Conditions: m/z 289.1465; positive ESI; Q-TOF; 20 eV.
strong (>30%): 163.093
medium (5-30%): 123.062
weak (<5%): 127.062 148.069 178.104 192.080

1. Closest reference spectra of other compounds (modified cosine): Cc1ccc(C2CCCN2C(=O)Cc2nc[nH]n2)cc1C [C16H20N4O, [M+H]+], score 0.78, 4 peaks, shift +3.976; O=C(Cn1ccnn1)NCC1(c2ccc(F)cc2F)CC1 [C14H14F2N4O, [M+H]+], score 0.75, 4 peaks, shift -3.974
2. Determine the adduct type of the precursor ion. [M+H]+
3. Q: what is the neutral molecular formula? C15H17FN4O
4. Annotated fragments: 163.093 C11H12F+; 123.062 C8H8F+
5. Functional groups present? amide; benzene ring; aryl fluoride
6. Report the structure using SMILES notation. Cc1cc(C(NC(=O)c2cn(C)nn2)C2CC2)ccc1F
